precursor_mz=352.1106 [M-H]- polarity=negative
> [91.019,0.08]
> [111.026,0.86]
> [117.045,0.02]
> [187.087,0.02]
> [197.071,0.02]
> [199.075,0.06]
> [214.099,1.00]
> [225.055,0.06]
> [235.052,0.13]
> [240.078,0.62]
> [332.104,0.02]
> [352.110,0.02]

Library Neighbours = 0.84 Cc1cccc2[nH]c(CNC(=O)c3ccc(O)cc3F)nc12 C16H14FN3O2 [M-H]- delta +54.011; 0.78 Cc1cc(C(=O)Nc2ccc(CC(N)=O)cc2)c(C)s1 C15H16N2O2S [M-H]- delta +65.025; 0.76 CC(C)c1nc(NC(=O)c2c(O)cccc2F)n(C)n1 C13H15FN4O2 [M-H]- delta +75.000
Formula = C19H16FN3O3
Groups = amide, phenol, benzene ring, pyrimidine, aryl fluoride
Smiles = CCc1cc(=O)[nH]c(-c2cccc(NC(=O)c3ccc(O)cc3F)c2)n1
Instrument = Bruker timsTOF Pro 2
Collision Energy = 40 eV
Ccs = 178.3
